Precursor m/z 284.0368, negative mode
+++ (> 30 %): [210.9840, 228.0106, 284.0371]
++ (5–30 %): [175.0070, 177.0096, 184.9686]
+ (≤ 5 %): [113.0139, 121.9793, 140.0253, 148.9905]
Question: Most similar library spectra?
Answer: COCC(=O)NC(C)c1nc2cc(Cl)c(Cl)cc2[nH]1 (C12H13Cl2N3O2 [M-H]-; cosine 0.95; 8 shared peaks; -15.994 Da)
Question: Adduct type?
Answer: [M-H]-
Question: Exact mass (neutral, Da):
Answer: 285.0436
Question: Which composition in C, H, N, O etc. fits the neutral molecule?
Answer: C12H13Cl2N3O
Question: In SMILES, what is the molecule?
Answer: CCC(=O)NC(C)c1nc2cc(Cl)c(Cl)cc2[nH]1
Question: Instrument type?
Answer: Bruker timsTOF Pro 2
Question: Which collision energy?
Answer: 20/40/60 eV combined
Question: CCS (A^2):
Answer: 164.6
